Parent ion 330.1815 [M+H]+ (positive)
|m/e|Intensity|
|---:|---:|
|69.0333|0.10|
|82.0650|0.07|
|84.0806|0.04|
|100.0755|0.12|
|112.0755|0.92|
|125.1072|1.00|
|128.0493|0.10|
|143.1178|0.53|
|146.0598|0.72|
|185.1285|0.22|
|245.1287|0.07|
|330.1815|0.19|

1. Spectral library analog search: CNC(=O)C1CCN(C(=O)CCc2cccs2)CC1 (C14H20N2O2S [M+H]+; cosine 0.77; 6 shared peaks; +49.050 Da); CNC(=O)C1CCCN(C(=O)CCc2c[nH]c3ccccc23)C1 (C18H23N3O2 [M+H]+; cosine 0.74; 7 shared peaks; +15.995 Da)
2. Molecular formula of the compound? C18H23N3O3
3. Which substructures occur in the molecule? amide; lactam; benzene ring
4. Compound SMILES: c1cccc2c1NC(=O)CC2CC(=O)N(C)CCN1CCCC1=O
5. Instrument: Orbitrap ID-X, MSn scans merged into one pseudo-MS2
6. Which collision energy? NCE 20/30/40/60 merged
